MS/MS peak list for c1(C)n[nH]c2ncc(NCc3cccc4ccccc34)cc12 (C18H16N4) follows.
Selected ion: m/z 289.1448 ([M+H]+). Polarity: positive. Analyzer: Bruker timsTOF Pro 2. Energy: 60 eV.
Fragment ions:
#1 165.070/31
#2 148.075/434 <C7H8N4+>
#3 147.067/94 <C7H7N4+>
#4 141.071/890 <C11H9+>
#5 133.052/76 <C6H5N4+>
#6 121.064/999
#7 120.057/847 <C6H6N3+>
#8 115.055/926
#9 107.048/252
#10 106.041/142
#11 105.045/113
#12 94.053/282
#13 93.045/297
#14 80.037/312
#15 79.029/57
#16 67.042/37
